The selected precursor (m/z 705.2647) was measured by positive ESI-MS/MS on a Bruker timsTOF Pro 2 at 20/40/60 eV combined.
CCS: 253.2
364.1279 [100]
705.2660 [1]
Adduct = [2M+Na]+
Formula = C18H19N3O4
